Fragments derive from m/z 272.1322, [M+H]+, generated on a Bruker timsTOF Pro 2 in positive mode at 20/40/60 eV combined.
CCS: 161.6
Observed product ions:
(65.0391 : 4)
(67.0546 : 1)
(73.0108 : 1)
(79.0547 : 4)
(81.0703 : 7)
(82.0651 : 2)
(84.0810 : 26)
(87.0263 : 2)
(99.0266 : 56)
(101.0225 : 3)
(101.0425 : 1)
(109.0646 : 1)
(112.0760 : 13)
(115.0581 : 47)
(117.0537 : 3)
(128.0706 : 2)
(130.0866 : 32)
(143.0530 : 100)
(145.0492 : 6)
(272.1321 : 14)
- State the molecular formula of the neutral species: C13H21NO3S
- Which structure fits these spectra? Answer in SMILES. CC1(C(=O)O)CCN(C(=O)CC2CCSCC2)C1
